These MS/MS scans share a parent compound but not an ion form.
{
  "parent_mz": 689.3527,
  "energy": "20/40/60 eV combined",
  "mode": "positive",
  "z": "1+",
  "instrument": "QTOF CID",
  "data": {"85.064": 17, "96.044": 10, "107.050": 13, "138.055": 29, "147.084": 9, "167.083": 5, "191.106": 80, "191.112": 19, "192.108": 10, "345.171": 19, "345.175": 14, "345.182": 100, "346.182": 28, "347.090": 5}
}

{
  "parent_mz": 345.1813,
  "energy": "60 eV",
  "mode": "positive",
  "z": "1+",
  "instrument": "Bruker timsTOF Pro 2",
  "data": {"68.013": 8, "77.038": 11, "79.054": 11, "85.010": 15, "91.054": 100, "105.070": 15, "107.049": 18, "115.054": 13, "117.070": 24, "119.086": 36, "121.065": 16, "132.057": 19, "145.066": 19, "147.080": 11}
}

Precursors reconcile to 344.1727 from 689.3527 as [2M+H]+, 344.1740 from 345.1813 as [M+H]+.
formula: C19H24N2O4
fragments: from the [2M+H]+ precursor, 345.182 C19H25N2O4+; 191.106 C12H15O2+; 138.055 C7H8NO2+; 107.050 C7H7O+; 85.064 C5H9O+
smiles: CCc1noc(C)c1C(=O)NCc1ccc(OCC2CCCO2)cc1
